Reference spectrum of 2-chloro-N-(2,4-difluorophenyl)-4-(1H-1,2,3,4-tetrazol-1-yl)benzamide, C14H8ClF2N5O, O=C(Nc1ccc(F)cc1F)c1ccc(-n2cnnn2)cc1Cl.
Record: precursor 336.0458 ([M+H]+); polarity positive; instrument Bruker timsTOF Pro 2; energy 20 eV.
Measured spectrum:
Intense: 179.001, 336.045 [C14H9ClF2N5O+], 153.022, 128.031 [C6H4F2N+] | Moderate: 156.025 [C7H4F2NO+], 293.028 | Faint: 117.044, 293.035
